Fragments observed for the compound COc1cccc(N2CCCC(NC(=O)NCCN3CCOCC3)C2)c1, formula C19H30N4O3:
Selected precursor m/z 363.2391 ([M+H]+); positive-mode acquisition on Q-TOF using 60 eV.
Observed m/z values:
#m/z  Intensity
77.0391  6
84.0817  5
107.0490  14
112.0767  5
114.0917  36
117.0574  8
120.0814  9
121.0647  4
134.0604  39
136.0780  5
146.0969  9
147.0665  5
147.1035  13
148.0766  13
157.0979  20
160.0769  9
162.0925  45
175.0993  33
188.1080  28
190.1226  100
